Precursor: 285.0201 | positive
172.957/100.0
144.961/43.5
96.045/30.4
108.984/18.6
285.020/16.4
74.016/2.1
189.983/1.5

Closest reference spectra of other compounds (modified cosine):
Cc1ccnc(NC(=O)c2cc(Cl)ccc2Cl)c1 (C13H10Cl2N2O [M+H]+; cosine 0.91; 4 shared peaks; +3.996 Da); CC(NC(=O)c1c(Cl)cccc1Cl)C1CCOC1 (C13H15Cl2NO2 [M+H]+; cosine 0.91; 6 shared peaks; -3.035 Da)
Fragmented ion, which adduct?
[M+H]+
What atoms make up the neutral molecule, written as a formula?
C12H10Cl2N2O2
Elemental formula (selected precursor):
C12H11Cl2N2O2+
Which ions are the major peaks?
172.957 C7H3Cl2O+; 144.961 C6H3Cl2+; 108.984 C6H2Cl+; 96.045 C5H6NO+
Ring/double-bond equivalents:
8
Resolved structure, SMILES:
Cc1cnc(CNC(=O)c2cc(Cl)ccc2Cl)o1
Instrument:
Bruker timsTOF Pro 2
Which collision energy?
stepped 20/40/60 eV
CCS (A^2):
160.2
